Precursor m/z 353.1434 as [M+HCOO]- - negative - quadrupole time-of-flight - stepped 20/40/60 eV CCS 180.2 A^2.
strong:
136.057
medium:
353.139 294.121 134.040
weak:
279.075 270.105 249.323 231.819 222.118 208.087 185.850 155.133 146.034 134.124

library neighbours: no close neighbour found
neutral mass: 308.1449
formula: C15H18F2N4O
fragments: 136.057 C8H7FN-; 134.040 C8H5FN-
rdbe: 8
name: 1-[2-(2,4-difluorophenyl)ethyl]-3-[1-(1-methyl-1H-pyrazol-4-yl)ethyl]urea
smiles: CC(NC(=O)NCCc1ccc(F)cc1F)c1cnn(C)c1
